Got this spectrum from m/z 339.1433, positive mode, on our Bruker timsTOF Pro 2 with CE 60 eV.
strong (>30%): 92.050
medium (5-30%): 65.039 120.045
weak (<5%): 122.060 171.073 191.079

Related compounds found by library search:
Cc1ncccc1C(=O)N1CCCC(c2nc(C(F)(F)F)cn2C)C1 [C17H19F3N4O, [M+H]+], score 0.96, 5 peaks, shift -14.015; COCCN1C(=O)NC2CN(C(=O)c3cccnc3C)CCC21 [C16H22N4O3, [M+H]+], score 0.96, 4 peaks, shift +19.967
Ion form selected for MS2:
[M+H]+
Best-fit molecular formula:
C16H17F3N4O
PRECURSOR_FORMULA:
C16H18F3N4O+
MS2 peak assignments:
120.045 C7H6NO+; 92.050 C6H6N+; 65.039 C5H5+
SMILES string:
Cc1ncccc1C(=O)N1CCCC(c2ncc(C(F)(F)F)[nH]2)C1
